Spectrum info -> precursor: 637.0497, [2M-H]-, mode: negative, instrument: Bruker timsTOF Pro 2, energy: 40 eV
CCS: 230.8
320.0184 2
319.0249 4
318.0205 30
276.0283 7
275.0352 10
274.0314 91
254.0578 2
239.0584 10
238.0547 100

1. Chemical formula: C12H14ClNO5S
2. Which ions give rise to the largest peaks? 318.0205 C12H13ClNO5S-; 274.0314 C11H13ClNO3S-; 238.0547 C11H12NO3S-
3. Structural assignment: CC1(CNS(=O)(=O)c2ccc(C(=O)O)c(Cl)c2)COC1
